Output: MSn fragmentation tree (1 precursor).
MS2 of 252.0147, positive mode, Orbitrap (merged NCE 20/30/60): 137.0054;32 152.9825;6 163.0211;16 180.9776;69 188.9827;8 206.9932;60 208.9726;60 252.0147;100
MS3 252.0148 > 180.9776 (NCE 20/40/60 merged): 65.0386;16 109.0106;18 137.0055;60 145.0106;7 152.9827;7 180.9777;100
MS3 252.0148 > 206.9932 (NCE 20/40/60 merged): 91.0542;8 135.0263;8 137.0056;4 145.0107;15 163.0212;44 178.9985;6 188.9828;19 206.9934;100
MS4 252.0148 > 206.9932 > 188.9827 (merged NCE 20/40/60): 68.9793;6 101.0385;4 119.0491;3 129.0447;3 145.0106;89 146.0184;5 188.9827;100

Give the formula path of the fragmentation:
C11H10NO2S2+ -(C3H5NO)-> C8H5OS2+
C11H10NO2S2+ -(CH3NO)-> C10H7OS2+ -(H2O)-> C10H5S2+
adduct	[M+H]+
formula	C11H9NO2S2
smiles	O=C1NCCSc2c1sc1ccc(O)cc21
name	kb NB 142-70
